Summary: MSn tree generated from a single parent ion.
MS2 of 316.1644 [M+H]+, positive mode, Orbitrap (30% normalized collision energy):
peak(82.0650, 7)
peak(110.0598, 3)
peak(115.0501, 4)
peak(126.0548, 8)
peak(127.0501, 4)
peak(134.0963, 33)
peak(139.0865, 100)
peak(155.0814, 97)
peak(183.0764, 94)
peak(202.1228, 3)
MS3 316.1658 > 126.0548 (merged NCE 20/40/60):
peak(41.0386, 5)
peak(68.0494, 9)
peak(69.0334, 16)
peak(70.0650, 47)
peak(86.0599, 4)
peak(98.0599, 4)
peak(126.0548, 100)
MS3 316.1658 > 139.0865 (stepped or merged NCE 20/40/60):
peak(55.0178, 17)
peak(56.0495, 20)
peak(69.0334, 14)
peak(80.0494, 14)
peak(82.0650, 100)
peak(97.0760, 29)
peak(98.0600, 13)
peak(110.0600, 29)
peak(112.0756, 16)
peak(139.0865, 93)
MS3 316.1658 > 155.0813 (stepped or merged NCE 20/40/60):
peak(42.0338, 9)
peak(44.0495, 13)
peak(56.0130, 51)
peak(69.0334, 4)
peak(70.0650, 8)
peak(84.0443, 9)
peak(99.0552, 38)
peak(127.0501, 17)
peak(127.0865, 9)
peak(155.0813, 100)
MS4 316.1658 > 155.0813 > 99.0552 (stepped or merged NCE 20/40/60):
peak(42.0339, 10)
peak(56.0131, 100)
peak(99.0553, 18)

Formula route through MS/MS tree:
C17H22N3O3+ -(C11H14N2O)-> C6H8NO2+
C17H22N3O3+ -(C10H11NO2)-> C7H11N2O+
C17H22N3O3+ -(C10H11NO)-> C7H11N2O2+ -(C3H4O)-> C4H7N2O+
Formula: C17H21N3O3
Smiles: CC1Cc2ccccc2N1C(=O)CCCN1C(=O)CN(C)C1=O
